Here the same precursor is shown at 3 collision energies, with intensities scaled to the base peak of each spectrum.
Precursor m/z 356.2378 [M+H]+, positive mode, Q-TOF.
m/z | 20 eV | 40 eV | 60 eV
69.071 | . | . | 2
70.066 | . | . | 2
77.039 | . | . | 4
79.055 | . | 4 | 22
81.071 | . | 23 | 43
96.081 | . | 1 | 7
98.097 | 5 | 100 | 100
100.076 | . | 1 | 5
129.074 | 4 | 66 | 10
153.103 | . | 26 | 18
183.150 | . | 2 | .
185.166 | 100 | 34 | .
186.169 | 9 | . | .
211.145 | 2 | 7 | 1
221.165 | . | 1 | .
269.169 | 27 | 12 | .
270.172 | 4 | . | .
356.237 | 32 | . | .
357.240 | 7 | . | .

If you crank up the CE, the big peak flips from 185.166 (C10H21N2O+) to 98.097 (C6H12N+).
FORMULA	C18H33N3O2S
SMILES	O=C(NCCC1(CSC)CC1)N1CCCCC1CN1CCOCC1
NAME	N-(2-{1-[(methylsulfanyl)methyl]cyclopropyl}ethyl)-2-[(morpholin-4-yl)methyl]piperidine-1-carboxamide
